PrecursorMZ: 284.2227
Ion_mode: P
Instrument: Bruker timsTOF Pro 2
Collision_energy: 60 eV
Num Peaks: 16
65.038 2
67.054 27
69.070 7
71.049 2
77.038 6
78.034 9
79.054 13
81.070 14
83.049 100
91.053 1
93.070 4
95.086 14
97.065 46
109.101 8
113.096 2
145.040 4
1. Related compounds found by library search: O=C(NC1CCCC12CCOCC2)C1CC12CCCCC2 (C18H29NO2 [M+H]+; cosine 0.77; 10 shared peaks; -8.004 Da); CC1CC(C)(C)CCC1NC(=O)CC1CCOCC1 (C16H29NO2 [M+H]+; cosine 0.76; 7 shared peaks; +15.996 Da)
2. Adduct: [M+H]+
3. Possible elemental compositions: C16H29NO3 (+2.4 ppm), C14H26FN5 (-6.4 ppm), C9H26FN7O2 (+7.8 ppm)
4. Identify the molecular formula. C16H29NO3
5. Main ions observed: 109.101 C8H13+; 97.065 C6H9O+; 95.086 C7H11+; 83.049 C5H7O+; 81.070 C6H9+; 79.054 C6H7+; 78.034 C5H4N+; 67.054 C5H7+
6. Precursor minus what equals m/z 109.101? C8H17NO3
7. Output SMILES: CC(C(=O)NCC1(C)CCCCC1O)C1CCOCC1
8. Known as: N-[(2-hydroxy-1-methylcyclohexyl)methyl]-2-(oxan-4-yl)propanamide
